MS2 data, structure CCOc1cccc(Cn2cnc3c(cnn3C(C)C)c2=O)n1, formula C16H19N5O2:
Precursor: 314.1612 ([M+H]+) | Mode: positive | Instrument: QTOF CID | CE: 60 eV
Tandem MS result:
ms2 = [
    (77.0389, 4),
    (80.0500, 100),
    (81.0339, 17),
    (91.0545, 3),
    (108.0450, 14),
    (110.0352, 8),
    (120.0195, 3)
]
Collision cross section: 175.3
